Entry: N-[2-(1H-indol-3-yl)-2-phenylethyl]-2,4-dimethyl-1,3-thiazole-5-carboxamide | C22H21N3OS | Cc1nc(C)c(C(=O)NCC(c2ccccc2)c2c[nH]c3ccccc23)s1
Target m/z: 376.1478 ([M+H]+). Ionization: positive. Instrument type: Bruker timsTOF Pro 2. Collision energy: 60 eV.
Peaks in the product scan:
• 70.9955 [36]
• 72.0034 [16]
• 73.0111 [25]
• 112.0227 [50] [C5H6NS+]
• 113.0305 [100] [C5H7NS+]
• 114.0382 [56] [C5H8NS+]
• 140.0177 [62] [C6H6NOS+]
• 204.0817 [17] [C15H10N+]
CCS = 192.2
